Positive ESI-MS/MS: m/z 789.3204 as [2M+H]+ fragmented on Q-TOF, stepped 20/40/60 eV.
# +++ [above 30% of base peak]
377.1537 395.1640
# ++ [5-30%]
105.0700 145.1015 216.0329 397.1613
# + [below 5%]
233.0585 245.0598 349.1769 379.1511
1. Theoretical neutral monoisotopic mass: 394.1562
2. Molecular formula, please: C19H26N2O5S
3. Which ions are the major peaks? 216.0329 C8H10NO4S+, 145.1015 C11H13+, 105.0700 C8H9+
4. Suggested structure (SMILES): Cc1ccc(CC(CO)CNC(=O)c2cc(S(=O)(=O)N(C)C)c(C)o2)cc1
